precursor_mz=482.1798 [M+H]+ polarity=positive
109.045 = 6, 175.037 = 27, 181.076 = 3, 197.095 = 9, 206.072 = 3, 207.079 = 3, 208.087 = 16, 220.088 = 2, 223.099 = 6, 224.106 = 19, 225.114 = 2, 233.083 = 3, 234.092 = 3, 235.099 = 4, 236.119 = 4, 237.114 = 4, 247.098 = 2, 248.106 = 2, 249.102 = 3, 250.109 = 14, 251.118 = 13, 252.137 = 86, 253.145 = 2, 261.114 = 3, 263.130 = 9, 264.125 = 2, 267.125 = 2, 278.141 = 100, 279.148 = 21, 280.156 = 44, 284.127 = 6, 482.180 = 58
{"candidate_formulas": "C25H22F3N5O2 (-0.1 ppm), C20H36NO6PS2 (+0.7 ppm), C19H24FN7O7 (+0.8 ppm), C22H26ClF6N3 (+1.2 ppm), C17H37FNO7PS2 (-1.6 ppm); 135 CHNOPSFCl formulas within 5 ppm", "formula": "C25H22F3N5O2", "smiles": "CCn1cc(-c2ccc3c(c2)CCN3C(=O)Cc2cccc(OC(F)(F)F)c2)c2c(N)ncnc21", "name": "RIPK1-IN-7", "instrument": "Orbitrap ID-X", "collision_energy": "merged NCE 20/60/75"}
